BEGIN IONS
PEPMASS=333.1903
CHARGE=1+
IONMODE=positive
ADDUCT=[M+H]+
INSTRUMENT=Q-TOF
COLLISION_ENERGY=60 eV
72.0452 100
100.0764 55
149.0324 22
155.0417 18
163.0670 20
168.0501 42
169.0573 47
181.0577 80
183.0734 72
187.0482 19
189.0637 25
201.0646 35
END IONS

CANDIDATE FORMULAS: C12H24F4N4O2 (-1.6 ppm), C15H23F3N4O (+1.9 ppm), C17H24N4O3 (-5.5 ppm), C12H24N6O5 (+6.6 ppm), C14H25FN4O4 (-8.9 ppm); 28 CHNOPSFCl formulas within 10 ppm
FORMULA: C15H23F3N4O
PRECURSOR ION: C15H24F3N4O+
NAME: 3,3-diethyl-1-methyl-1-{[2-(trifluoromethyl)-5H,6H,7H,8H-imidazo[1,2-a]pyridin-6-yl]methyl}urea
SMILES: CCN(CC)C(=O)N(C)CC1CCc2nc(C(F)(F)F)cn2C1
